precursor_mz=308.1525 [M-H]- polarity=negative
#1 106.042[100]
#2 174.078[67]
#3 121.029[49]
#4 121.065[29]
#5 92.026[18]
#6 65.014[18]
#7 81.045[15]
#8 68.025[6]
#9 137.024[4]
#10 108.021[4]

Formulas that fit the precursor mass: C9H21ClFN9 (+1.7 ppm), C17H19N5O (+2.6 ppm), C13H24FNO6 (+3.3 ppm); 12 CHNOPSFCl formulas within 5 ppm
Anyone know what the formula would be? C17H19N5O
Annotated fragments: 106.042 C5H4N3-; 92.026 C4H2N3-
What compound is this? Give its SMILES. COc1cccc(CCNc2cc(-n3ccnc3C)ncn2)c1
Annotated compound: N-[2-(3-methoxyphenyl)ethyl]-6-(2-methyl-1H-imidazol-1-yl)pyrimidin-4-amine
Instrument: Orbitrap ID-X
Which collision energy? NCE 60%
